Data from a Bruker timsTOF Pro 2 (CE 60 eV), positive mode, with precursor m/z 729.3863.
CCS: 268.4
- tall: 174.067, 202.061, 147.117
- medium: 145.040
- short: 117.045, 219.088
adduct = [2M+H]+
formula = C21H24N4O2
precursor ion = C42H49N8O4+
fragments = 219.088 C10H11N4O2+, 202.061 C10H8N3O2+, 174.067 C9H8N3O+, 147.117 C11H15+, 145.040 C8H5N2O+, 117.045 C7H5N2+
smiles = CCCc1ccc(C(C)N(CC(N)=O)C(=O)c2ccc3cc[nH]c3n2)cc1
